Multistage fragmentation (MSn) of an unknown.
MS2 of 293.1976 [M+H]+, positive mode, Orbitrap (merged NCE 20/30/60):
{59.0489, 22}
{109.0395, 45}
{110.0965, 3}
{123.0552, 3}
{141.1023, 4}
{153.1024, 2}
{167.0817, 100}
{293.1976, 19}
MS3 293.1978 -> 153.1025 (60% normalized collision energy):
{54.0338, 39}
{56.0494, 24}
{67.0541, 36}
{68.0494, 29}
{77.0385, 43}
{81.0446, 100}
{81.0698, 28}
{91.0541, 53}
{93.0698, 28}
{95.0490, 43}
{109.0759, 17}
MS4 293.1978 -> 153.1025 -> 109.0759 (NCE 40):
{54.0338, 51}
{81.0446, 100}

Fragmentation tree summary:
C15H25N4O2+ -(C7H12N2O)-> C8H13N2O+ -(C2H4O)-> C6H9N2+
Question: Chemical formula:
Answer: C15H24N4O2
Question: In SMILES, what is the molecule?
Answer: COCCn1ncc(C(=O)N2CC3CCCC3(N)C2)c1C
